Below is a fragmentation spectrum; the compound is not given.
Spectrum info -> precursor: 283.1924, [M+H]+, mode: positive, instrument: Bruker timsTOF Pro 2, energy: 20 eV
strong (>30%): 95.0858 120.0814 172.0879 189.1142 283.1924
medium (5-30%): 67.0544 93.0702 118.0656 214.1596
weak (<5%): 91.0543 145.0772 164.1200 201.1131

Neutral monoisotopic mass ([M+H]+): 283.1924 - 1.0073 = 282.1851 Da
Considering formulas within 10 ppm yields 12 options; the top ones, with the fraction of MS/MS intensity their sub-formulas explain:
C14H23FN4O -1.7 ppm, 46%
C17H22N4 +2.4 ppm, 99%
C7H20F2N10 +3.8 ppm, 96%
C14H26N4S -9.5 ppm, 40%
Scoring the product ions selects C17H22N4 (mass error +2.4 ppm, RDBE 9).
Candidate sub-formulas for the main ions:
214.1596 C15H20N+, loss of C2H3N3
189.1142 C10H13N4+, loss of C7H10
172.0879 C10H10N3+, loss of C7H13N
120.0814 C8H10N+, loss of C9H13N3
118.0656 C8H8N+, loss of C9H15N3
95.0858 C7H11+, loss of C10H12N4
67.0544 C5H7+, loss of C12H16N4
Fragment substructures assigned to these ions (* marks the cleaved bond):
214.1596 *Cc1ccc(CNC2CC3(CCC3)C2)cc1
189.1142 *NCc1ccc(Cn2cncn2)cc1
172.0879 *Cc1ccc(Cn2cncn2)cc1
120.0814 *Cc1ccc(CN*)cc1
The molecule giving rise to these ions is c1ncn(Cc2ccc(CNC3CC4(CCC4)C3)cc2)n1 (C17H22N4).
